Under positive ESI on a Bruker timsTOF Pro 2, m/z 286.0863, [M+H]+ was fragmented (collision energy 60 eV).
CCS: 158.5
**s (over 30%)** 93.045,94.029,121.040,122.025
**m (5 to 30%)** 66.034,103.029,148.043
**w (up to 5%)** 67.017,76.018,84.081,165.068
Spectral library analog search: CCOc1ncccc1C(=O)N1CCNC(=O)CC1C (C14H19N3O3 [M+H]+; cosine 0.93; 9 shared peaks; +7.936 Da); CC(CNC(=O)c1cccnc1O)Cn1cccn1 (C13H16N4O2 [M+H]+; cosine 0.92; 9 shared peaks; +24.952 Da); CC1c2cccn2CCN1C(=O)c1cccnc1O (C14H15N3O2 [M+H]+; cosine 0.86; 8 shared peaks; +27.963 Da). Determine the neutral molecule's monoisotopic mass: 285.0783. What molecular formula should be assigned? C11H15N3O4S. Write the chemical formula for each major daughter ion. 148.043 C5H10NO2S+, 122.025 C6H4NO2+, 121.040 C6H5N2O+, 103.029 C6H3N2+, 94.029 C5H4NO+, 93.045 C5H5N2+, 84.081 C5H10N+, 66.034 C4H4N+. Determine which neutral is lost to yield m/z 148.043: C6H6N2O2. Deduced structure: O=C(NCCN1CCCS1(=O)=O)c1cccnc1O.
